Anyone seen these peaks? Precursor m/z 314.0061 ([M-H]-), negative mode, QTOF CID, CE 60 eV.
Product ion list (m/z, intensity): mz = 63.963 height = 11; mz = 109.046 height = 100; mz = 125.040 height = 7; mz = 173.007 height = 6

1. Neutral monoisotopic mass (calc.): 315.0132
2. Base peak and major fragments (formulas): 109.046 C7H6F-, 63.963 O2S-
3. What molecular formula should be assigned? C13H11ClFNO3S
4. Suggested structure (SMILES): Cc1cc(S(=O)(=O)Nc2cc(Cl)ccc2O)ccc1F
5. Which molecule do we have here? N-(5-chloro-2-hydroxyphenyl)-4-fluoro-3-methylbenzene-1-sulfonamide
